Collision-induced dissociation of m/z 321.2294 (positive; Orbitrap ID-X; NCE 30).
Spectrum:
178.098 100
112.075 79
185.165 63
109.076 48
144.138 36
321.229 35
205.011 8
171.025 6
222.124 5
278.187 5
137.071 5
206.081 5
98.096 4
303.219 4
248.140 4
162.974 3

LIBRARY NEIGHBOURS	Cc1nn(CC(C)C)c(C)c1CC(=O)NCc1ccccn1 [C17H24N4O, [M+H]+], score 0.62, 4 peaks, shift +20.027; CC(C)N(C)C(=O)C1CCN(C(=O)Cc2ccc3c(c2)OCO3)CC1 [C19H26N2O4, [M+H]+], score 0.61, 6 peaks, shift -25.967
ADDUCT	[M+H]+
NEUTRAL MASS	320.2212
FORMULA	C17H28N4O2
PRECURSOR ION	C17H29N4O2+
SMILES	Cc1n[nH]c(C)c1CC(=O)N1CCC(C(=O)NCC(C)C)CC1
